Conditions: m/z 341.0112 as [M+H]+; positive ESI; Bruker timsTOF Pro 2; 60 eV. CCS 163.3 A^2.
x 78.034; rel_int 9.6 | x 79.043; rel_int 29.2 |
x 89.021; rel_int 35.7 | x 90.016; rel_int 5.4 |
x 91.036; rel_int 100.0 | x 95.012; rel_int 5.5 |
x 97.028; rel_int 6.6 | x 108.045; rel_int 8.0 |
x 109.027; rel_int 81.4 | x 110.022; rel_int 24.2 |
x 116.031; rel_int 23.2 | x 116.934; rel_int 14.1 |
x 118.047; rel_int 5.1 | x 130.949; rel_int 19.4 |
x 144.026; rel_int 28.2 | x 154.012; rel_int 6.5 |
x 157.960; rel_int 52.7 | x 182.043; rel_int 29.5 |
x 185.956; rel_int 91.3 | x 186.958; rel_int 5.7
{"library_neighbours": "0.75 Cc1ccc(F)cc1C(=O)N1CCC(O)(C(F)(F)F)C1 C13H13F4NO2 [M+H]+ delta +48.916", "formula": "C11H12BrF3N2O2", "precursor_ion": "C11H13BrF3N2O2+", "fragments": "182.043 C6H7F3NO2+, 157.960 C5H5BrN+, 116.031 C5H4F2N+, 110.022 C3H3F3N+, 109.027 C4H4F3+, 91.036 C4H5F2+, 89.021 C4H3F2+, 78.034 C5H4N+", "smiles": "O=C(c1cc(Br)cn1C)N1CCC(O)(C(F)(F)F)C1"}
